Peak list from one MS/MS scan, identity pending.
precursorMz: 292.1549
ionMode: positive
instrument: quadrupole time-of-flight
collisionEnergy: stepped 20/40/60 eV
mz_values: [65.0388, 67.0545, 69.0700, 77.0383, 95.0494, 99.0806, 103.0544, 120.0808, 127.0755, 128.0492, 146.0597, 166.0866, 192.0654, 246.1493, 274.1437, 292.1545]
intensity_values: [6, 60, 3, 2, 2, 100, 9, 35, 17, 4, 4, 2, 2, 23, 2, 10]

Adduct [M+H]+ -> M = 292.1549 - 1.0073 = 291.1476 Da
Mass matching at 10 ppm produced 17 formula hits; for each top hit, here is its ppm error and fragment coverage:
C9H21N7O2S -0.4 ppm, 94%
C16H21NO4 +1.9 ppm, 99%
C10H22N5O3P +5.5 ppm, 86%
C14H18FN5O -6.6 ppm, 83%
C9H18FN7O3 +7.2 ppm, 87%
Selected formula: C16H21NO4 (error +1.9 ppm, RDBE 7).
So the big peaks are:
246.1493 C15H20NO2+, loss of formic acid (or H2O + CO) (CH2O2)
127.0755 C7H11O2+, loss of C9H11NO2
120.0808 C8H10N+, loss of C8H12O4; phenylalanine immonium
99.0806 C6H11O+, loss of C10H11NO3
67.0545 C5H7+, loss of C11H15NO4
Bond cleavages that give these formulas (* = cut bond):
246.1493 *C(Cc1ccccc1)NC(=O)C1(COC)CCC1
127.0755 *C(=O)C1(COC)CCC1
120.0808 *NC(*)Cc1ccccc1
99.0806 *C1(COC)CCC1
ID: COCC1(C(=O)NC(Cc2ccccc2)C(=O)O)CCC1  FORMULA: C16H21NO4
